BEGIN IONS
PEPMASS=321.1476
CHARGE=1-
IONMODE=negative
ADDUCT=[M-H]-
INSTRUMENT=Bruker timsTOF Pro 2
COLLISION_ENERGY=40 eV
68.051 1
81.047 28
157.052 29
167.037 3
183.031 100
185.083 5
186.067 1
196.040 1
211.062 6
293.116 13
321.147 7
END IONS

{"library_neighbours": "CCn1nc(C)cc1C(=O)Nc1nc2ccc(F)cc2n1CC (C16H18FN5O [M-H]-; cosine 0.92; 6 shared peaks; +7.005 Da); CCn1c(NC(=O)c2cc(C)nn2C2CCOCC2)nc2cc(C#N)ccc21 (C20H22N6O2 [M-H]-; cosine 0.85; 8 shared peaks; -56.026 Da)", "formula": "C17H18N6O", "precursor_ion": "C17H17N6O-", "rdbe": "12", "groups": "amide; nitrile; benzene ring; imidazole; pyrazole", "smiles": "N(C(=O)c1cc(C)nn1CC)c1nc2cc(C#N)ccc2n1CC"}
